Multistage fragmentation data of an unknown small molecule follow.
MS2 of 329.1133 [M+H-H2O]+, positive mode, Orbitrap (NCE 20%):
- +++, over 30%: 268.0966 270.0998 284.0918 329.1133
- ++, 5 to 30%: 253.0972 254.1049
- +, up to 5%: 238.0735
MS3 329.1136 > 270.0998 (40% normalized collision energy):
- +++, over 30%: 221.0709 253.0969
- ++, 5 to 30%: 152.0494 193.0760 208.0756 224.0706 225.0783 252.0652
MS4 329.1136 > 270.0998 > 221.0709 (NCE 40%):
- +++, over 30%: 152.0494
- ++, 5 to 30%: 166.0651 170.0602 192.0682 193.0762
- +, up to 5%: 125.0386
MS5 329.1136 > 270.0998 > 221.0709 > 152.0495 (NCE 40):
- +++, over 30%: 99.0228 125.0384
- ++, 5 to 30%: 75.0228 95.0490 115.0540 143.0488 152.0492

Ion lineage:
C17H17N2O5+ -(C2H3O2)-> C15H14N2O3+ -(CH5O2)-> C14H9N2O+
1. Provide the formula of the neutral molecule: C17H18N2O6
2. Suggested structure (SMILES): c1cccc([N+](=O)[O-])c1C1C(C(=O)OC)=C(C)NC(C)=C1C(=O)OC
3. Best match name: nifedipine
